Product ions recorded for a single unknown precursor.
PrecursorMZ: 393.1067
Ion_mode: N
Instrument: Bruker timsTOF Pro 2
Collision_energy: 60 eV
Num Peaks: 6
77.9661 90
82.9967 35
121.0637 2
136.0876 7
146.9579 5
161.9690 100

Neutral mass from [M-H]-: 393.1067 + 1.0073 = 394.1140 Da.
The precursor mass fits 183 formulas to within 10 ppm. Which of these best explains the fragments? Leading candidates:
C12H25F2N2O6PS +0.2 ppm, 100%
C13H25ClF2N2O5S -0.3 ppm, 100%
C14H23FN4O4S2 -1.3 ppm, 100%
C11H21F3N4O6S +1.5 ppm, 100%
C17H22N4O3S2 +1.6 ppm, 100%
Coverage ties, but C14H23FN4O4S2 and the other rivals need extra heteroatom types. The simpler C17H22N4O3S2 is right (+1.6 ppm; RDBE 9).
Annotated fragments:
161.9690 C4H4NO2S2-, loss of C13H17N3O
146.9579 C4H3O2S2-, loss of C13H18N4O
136.0876 C7H10N3-, loss of C10H11NO3S2
82.9967 C4H3S-, loss of C13H18N4O3S
77.9661 NO2S-, loss of C17H21N3OS
Bond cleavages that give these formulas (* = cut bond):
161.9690 *N(*)S(=O)(=O)c1cccs1
146.9579 *S(=O)(=O)c1cccs1
136.0876 *Nc1c2c(nn1C)CCC2
82.9967 *c1cccs1
Spectrum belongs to N-{2-methyl-2H,4H,5H,6H-cyclopenta[c]pyrazol-3-yl}-1-(thiophene-2-sulfonyl)piperidine-4-carboxamide (C17H22N4O3S2); structure given as Cn1nc2c(c1NC(=O)C1CCN(S(=O)(=O)c3cccs3)CC1)CCC2.
